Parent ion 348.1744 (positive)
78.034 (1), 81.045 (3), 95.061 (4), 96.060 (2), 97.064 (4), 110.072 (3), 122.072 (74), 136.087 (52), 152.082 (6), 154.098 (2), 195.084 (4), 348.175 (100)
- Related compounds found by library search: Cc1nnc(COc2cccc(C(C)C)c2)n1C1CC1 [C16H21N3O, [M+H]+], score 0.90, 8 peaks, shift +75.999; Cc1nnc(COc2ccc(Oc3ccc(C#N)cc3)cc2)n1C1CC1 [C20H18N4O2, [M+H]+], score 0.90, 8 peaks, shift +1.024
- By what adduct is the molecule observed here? [M+H]+
- What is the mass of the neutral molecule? 347.1667
- Which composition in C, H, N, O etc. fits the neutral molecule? C18H25N3O2S
- PRECURSOR_FORMULA: C18H26N3O2S+
- Which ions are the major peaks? 195.084 C11H15OS+; 136.087 C7H10N3+; 122.072 C6H8N3+; 110.072 C5H8N3+
- Proposed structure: Cc1ccc(C(C)(C)C)cc1S(=O)(=O)Cc1nnc(C)n1C1CC1
- Instrument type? Bruker timsTOF Pro 2
- CE: 20/40/60 eV combined
- CCS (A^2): 186.5
